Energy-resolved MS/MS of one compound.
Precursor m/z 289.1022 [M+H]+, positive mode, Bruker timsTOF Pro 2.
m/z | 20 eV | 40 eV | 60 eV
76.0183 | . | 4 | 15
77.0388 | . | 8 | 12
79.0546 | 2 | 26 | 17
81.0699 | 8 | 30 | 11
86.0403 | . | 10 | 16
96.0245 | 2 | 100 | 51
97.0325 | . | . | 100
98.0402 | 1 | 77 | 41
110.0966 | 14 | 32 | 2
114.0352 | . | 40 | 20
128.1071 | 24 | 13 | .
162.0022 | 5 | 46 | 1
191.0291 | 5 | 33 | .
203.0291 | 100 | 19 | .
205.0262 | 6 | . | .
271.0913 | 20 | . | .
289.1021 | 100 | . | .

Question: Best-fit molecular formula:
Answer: C12H17FN2O3S
Question: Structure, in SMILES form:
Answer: CN(CC1(O)CCCC1)S(=O)(=O)c1cncc(F)c1
